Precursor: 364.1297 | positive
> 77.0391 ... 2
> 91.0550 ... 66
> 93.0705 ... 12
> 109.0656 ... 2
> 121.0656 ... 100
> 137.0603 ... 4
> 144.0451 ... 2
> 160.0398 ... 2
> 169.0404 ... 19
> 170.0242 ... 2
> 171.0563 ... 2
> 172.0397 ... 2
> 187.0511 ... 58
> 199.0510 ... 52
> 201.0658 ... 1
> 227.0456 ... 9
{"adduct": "[M+H]+", "neutral_mass": "363.1219", "candidate_formulas": "C13H17N9O2S (-0.5 ppm), C13H23ClN5O3P (-0.8 ppm), C10H21ClF3N7S (+1.2 ppm), C20H17N3O4 (+1.4 ppm), C12H24F2NO7P (-9.4 ppm); 100 CHNOPSFCl formulas within 10 ppm", "formula": "C20H17N3O4", "precursor_ion": "C20H18N3O4+", "diagnostic_ions": "91.0550 = benzyl/tropylium", "smiles": "COc1ccccc1CNC(=O)Cn1cnc2c(oc3ccccc32)c1=O", "instrument": "Bruker timsTOF Pro 2", "collision_energy": "40 eV", "ccs": "190.7"}
